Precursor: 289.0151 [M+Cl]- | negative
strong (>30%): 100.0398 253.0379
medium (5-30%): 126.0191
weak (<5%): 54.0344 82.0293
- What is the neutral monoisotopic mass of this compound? 254.0458
- Possible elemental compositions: C11H11ClN2O3 (-0.5 ppm), C9H7FN4O4 (+2.2 ppm), C10H3FN8 (-3.0 ppm), C7H9F3N4OS (+3.1 ppm), C9H15FO3S2 (+4.1 ppm); 13 CHNOPSFCl formulas within 5 ppm
- Formula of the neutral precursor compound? C11H11ClN2O3
- formula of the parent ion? C11H11Cl2N2O3-
- Canonical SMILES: O=C(Nc1ccc(Cl)cc1)NC1(C(=O)O)CC1
- Instrument: Orbitrap ID-X
- CE: stepped or merged NCE 15/20/60
